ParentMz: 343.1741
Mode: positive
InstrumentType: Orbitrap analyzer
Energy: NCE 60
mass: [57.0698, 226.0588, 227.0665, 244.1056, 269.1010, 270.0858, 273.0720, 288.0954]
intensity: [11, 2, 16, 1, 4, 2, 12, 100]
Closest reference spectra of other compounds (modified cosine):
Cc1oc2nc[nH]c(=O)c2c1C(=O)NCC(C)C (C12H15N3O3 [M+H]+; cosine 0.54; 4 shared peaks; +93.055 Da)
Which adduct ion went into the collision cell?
[M+H]+
Formula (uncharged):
C16H21F3N4O
Which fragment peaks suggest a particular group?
57.0698 = butyl cation
What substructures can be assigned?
amide, pyrazole, pyrimidine, trifluoromethyl
2D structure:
n12nc(C(=O)NCC(C)C)cc1nc(C(C)(C)C)cc2C(F)(F)F
What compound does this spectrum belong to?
5-tert-butyl-N-(2-methylpropyl)-7-(trifluoromethyl)pyrazolo[1,5-a]pyrimidine-2-carboxamide
